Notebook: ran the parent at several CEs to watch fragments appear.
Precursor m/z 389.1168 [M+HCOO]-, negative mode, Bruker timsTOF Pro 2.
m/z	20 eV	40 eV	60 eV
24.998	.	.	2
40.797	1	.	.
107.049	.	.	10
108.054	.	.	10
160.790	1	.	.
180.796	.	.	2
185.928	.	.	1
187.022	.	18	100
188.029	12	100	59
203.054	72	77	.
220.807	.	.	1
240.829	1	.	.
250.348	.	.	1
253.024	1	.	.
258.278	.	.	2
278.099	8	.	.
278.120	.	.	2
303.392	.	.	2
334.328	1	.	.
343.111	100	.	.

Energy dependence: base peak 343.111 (C18H19N2O3S-) at low CE -> 187.022 (C11H7OS-) at high CE.
{"fragments": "343.111 C18H19N2O3S-, 203.054 C12H11OS-, 188.029 C11H8OS-, 187.022 C11H7OS-", "formula": "C18H20N2O3S", "name": "1-[4-(4-methoxyphenyl)-5-methylthiophene-2-carbonyl]-N-methylazetidine-3-carboxamide", "smiles": "CNC(=O)C1CN(C(=O)c2cc(-c3ccc(OC)cc3)c(C)s2)C1"}
